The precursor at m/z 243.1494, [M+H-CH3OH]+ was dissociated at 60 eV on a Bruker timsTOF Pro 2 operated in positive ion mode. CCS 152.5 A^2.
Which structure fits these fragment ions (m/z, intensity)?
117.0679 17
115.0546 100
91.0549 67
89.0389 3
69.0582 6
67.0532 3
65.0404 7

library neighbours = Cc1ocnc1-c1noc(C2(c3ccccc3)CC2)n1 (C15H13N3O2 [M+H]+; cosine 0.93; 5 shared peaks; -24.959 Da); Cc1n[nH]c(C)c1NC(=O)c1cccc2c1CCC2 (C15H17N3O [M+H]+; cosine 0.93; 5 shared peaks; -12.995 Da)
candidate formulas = C16H22N2O2 (+0.8 ppm), C13H23FN2O3 (-3.4 ppm), C15H27ClO2 (-5.9 ppm), C14H21F3N2 (+9.7 ppm); 9 CHNOPSFCl formulas within 10 ppm
formula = C16H22N2O2
smiles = COCC(NC(=O)NC1Cc2ccccc2C1)C1CC1
